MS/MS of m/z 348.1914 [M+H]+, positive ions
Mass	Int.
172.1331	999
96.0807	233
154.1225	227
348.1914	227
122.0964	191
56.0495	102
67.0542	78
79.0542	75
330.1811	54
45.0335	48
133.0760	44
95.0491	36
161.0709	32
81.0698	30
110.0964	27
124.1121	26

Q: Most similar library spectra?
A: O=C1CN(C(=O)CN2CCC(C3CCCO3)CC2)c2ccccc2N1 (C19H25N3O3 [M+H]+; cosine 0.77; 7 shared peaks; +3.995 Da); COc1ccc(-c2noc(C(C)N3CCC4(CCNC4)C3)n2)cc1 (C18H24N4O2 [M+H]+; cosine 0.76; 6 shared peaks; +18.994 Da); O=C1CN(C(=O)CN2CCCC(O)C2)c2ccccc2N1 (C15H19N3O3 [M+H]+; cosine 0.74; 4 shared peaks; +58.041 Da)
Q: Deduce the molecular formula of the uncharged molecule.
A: C18H25N3O4
Q: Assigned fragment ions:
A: 330.1811 C18H24N3O3+; 172.1331 C9H18NO2+; 154.1225 C9H16NO+; 122.0964 C8H12N+; 96.0807 C6H10N+; 79.0542 C6H7+; 67.0542 C5H7+; 56.0495 C3H6N+
Q: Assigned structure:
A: COCC1(O)CCN(C(C)C(=O)N2CC(=O)Nc3ccccc32)CC1
Q: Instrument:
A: Orbitrap ID-X, MSn scans merged into one pseudo-MS2
Q: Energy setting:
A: NCE 20/30/40/60 merged
